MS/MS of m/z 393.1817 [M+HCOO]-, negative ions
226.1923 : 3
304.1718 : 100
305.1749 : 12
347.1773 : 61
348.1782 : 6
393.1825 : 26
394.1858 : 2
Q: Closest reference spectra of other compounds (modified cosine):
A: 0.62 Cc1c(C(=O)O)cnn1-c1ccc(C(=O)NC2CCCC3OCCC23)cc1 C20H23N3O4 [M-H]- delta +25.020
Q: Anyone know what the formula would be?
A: C14H28N4O4S
Q: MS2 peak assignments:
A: 347.1773 C14H27N4O4S-, 304.1718 C13H26N3O3S-
Q: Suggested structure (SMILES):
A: CC(C)N(CCCNC(=O)C1CCCN(C(N)=O)C1)S(C)(=O)=O
Q: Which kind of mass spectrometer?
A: Bruker timsTOF Pro 2
Q: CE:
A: 20 eV
Q: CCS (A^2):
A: 190.7
